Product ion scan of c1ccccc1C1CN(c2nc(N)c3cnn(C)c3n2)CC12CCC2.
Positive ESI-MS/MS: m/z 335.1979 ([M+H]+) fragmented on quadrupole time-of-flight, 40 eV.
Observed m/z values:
(91.0548 4) (128.0626 2) (129.0698 3) (148.0624 14) (165.0886 7) (177.0885 100) (307.1671 6) (335.1984 5)
CCS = 187.8
